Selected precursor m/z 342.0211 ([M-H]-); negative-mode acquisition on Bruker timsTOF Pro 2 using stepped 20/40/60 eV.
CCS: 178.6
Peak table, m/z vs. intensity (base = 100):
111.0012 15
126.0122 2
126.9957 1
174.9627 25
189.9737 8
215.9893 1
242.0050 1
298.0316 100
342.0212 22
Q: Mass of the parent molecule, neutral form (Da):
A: 343.0281
Q: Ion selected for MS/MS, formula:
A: C14H13ClNO5S-
Q: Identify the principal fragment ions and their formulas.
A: 298.0316 C13H13ClNO3S-, 189.9737 C6H5ClNO2S-, 174.9627 C6H4ClO2S-, 111.0012 C6H4Cl-
Q: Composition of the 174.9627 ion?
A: C6H4ClO2S-
Q: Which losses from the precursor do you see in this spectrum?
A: CO2 (carbon dioxide) to 298.0316
Q: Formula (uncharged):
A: C14H14ClNO5S
Q: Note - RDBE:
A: 8
Q: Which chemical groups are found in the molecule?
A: carboxylic acid, sulfonamide, benzene ring, aryl chloride
Q: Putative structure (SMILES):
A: O=C(O)c1ccc(S(=O)(=O)NC2CC3OC2C2CC32)c(Cl)c1
